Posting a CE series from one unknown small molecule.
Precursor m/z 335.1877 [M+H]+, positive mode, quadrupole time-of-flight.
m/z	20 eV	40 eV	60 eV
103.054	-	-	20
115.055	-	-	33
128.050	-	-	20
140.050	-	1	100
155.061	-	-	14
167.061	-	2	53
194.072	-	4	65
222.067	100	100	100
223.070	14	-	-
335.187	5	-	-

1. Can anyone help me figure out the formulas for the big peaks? 222.067 C13H8N3O+; 194.072 C12H8N3+
2. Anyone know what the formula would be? C20H22N4O
3. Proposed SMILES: C1CCC1N(C(=O)c1cnn2c(-c3ccccc3)ccnc12)C(C)C
